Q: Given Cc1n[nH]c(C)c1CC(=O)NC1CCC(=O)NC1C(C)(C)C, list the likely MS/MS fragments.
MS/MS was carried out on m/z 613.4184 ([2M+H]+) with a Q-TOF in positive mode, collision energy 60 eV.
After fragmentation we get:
above 30% of base peak: 109.077	137.071	171.151	307.212
5-30%: 84.043	95.087	99.064	154.100
below 5%: 192.115	289.202
